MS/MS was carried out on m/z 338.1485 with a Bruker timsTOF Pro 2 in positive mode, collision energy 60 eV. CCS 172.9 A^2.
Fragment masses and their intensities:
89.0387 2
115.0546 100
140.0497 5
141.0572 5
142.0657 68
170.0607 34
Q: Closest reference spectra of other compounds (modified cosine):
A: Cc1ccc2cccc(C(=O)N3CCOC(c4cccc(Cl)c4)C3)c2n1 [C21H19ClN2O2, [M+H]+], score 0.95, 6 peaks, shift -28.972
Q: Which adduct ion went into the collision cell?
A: [M+H]+
Q: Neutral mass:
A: 337.1402
Q: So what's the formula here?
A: C17H18F3N3O
Q: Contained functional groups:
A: amide; primary amine; benzene ring; pyridine; piperidine; trifluoromethyl
Q: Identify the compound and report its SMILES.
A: Cc1ccc2cccc(C(=O)N3CC(N)CCC3C(F)(F)F)c2n1
